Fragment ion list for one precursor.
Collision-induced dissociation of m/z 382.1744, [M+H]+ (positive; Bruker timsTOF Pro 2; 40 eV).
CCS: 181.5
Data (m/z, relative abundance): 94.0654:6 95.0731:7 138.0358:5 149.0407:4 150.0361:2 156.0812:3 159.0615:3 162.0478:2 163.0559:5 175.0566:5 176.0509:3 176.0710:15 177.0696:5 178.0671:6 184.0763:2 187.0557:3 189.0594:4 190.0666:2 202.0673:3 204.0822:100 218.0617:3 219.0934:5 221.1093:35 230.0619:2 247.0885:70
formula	C19H22F3N3O2
smiles	O=C(NCC1CCCC1(F)F)N1CCC(c2noc3cc(F)ccc23)CC1
